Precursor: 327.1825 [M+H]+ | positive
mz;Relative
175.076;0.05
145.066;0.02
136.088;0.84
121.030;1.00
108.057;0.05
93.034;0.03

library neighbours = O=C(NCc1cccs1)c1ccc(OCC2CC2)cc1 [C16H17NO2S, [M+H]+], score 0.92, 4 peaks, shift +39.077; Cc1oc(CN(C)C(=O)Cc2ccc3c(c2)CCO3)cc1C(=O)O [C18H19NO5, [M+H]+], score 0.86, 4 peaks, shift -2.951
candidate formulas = C13H25F3N4S (+0.1 ppm), C11H22N10S (+0.8 ppm), C10H24ClFN8O (+2.0 ppm), C18H22N4O2 (+2.9 ppm), C13H28FN2O4P (-5.7 ppm); 32 CHNOPSFCl formulas within 10 ppm
formula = C18H22N4O2
fragments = 175.076 C11H11O2+; 136.088 C7H10N3+; 121.030 C7H5O2+; 108.057 C5H6N3+; 93.034 C6H5O+
groups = amide; benzene ring
smiles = O=C(NCCc1nnc2n1CCC2)c1ccc(OCC2CC2)cc1
instrument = Bruker timsTOF Pro 2
collision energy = 40 eV
ccs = 191.4
